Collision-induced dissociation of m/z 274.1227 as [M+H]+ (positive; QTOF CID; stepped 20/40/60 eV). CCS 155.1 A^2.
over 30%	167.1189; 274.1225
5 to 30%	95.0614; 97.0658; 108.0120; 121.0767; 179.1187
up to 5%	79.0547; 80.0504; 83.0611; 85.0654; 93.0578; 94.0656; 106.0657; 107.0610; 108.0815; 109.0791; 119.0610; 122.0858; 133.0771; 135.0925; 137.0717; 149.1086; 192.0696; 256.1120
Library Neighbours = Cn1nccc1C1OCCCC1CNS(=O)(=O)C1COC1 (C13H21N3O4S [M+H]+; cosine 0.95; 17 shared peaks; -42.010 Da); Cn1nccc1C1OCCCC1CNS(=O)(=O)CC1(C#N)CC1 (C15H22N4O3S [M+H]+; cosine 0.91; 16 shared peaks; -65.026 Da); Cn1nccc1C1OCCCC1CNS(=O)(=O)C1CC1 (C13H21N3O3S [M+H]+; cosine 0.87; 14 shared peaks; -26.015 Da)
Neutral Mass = 273.1147
Candidate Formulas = C8H20FN3O4S (-1.6 ppm), C11H19N3O3S (+2.6 ppm), C16H16FNO2 (-4.0 ppm), C12H20NO4P (+8.9 ppm); 24 CHNOPSFCl formulas within 10 ppm
Formula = C11H19N3O3S
Precursor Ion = C11H20N3O3S+
Groups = sulfonamide; pyrazole
Smiles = C1CCC(CNS(C)(=O)=O)C(c2ccnn2C)O1
